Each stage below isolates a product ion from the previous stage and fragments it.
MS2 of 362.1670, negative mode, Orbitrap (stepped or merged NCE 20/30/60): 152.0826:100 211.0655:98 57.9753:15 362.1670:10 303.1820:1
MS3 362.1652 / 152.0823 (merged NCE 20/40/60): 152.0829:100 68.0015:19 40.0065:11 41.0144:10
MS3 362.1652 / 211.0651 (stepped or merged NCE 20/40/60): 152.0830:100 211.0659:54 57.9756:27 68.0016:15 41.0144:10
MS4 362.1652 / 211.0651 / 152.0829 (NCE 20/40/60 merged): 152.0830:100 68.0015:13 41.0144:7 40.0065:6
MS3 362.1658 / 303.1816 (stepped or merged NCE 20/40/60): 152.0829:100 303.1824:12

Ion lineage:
C17H24N5O2S-, minus C10H14N2OS gives C7H10N3O-
C17H24N5O2S-, minus C9H13NO gives C8H11N4OS-, minus CHNS gives C7H10N3O-
C17H24N5O2S-, minus CHNS gives C16H23N4O2-
{"adduct": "[M-H]-", "formula": "C17H25N5O2S", "smiles": "C1CN(C(=O)NCC2CC3CCC2C3)CCC1C(=O)Nc1nncs1"}
